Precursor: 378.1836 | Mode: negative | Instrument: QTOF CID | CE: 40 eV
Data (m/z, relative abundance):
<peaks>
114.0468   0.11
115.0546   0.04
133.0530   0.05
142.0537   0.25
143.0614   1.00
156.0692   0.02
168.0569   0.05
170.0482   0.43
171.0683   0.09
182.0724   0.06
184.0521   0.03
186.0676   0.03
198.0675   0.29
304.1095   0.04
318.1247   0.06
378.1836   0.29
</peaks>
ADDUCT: [M-H]-
NEUTRAL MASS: 379.1896
PRECURSOR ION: C22H24N3O3-
FORMULA: C22H25N3O3
GROUPS: amide, methoxy, benzene ring, pyrazole
SMILES: COc1ccccc1C(CNC(=O)c1c[nH]nc1-c1ccccc1)OC(C)C
NAME: N-[2-(2-methoxyphenyl)-2-(propan-2-yloxy)ethyl]-3-phenyl-1H-pyrazole-4-carboxamide
